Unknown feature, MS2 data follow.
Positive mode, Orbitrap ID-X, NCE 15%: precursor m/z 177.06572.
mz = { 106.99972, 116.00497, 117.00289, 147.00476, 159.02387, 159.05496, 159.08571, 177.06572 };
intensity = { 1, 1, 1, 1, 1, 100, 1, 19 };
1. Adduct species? [M+H]+
2. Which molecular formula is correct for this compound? C9H8N2O2
3. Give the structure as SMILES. Cc1ccn2cnc(C(=O)O)c2c1
